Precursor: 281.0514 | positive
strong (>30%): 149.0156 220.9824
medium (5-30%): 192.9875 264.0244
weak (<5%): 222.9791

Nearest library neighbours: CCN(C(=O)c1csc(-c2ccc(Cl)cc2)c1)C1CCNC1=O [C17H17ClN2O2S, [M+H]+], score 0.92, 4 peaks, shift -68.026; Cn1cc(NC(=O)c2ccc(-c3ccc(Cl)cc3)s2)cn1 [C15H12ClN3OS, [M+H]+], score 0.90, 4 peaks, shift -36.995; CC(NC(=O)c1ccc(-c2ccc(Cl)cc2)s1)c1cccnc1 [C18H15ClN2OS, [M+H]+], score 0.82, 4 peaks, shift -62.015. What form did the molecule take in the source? [M+H]+. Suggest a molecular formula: C13H13ClN2OS. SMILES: c1cc(-c2ccc(C(=O)NCCN)s2)ccc1Cl. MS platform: Bruker timsTOF Pro 2. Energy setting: 40 eV.
